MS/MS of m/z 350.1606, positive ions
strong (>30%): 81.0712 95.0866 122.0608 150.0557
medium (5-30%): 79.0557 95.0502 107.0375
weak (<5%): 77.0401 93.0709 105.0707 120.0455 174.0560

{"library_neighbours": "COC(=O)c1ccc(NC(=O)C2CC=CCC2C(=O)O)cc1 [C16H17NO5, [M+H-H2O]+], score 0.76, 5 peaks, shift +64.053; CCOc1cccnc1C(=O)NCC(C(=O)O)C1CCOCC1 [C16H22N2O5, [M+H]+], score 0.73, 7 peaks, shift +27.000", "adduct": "[M+H]+", "formula": "C18H23NO6", "precursor_ion": "C18H24NO6+", "diagnostic_ions": "77.0401 = phenyl", "groups": "carboxylic acid, ester, amide, methoxy, benzene ring", "smiles": "COC(=O)c1cc(OC)ccc1NC(=O)CC1(C(=O)O)CCCCC1", "instrument": "Bruker timsTOF Pro 2", "collision_energy": "60 eV", "ccs": "181.9"}
